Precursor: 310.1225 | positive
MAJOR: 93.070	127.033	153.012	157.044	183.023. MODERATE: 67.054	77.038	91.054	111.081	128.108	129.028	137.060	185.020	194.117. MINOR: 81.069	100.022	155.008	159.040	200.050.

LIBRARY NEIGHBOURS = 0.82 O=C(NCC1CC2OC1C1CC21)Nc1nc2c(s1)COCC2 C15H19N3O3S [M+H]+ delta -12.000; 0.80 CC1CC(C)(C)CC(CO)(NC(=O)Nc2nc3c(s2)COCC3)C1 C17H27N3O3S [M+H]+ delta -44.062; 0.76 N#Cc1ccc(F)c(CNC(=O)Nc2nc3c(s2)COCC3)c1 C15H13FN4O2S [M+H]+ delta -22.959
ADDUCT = [M+H]+
CANDIDATE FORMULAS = C8H18F3N3O6 (+1.5 ppm), C14H19N3O3S (+1.7 ppm), C13H21ClFNO4 (+2.9 ppm); 38 CHNOPSFCl formulas within 10 ppm
FORMULA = C14H19N3O3S
SMILES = O=C(Nc1nc2c(s1)COCC2)NC1CC(CO)C2CC12
NAME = 3-[(1S,2S,4R,5R)-4-(hydroxymethyl)bicyclo[3.1.0]hexan-2-yl]-1-{4H,6H,7H-pyrano[4,3-d][1,3]thiazol-2-yl}urea
INSTRUMENT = Bruker timsTOF Pro 2
COLLISION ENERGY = 40 eV
CCS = 176.2
